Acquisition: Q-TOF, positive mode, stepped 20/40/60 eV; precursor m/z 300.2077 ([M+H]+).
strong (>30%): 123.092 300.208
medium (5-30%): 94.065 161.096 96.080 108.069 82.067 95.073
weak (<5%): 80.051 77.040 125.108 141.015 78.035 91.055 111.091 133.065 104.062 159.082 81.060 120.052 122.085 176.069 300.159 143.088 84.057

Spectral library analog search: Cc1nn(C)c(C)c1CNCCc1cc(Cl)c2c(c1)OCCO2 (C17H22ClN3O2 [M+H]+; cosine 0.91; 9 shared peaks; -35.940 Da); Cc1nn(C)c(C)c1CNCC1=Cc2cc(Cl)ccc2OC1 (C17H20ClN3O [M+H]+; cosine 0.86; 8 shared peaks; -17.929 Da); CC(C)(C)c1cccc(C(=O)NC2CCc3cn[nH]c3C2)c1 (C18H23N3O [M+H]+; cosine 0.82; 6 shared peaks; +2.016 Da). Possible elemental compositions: C18H25N3O (+2.2 ppm), C16H30NO2P (-3.3 ppm), C8H26FN9S (-3.9 ppm), C13H25F4N3 (+6.6 ppm), C11H22FN9 (+7.4 ppm); 11 CHNOPSFCl formulas within 10 ppm. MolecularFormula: C18H25N3O. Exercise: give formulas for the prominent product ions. 161.096 C11H13O+, 123.092 C7H11N2+, 108.069 C6H8N2+, 95.073 C6H9N+, 94.065 C6H8N+. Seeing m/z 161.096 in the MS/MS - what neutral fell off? C7H13N3. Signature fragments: 77.040 = phenyl. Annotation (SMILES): Cc1nn(C)c(C)c1CNCc1ccc2c(c1)CC(C)(C)O2.
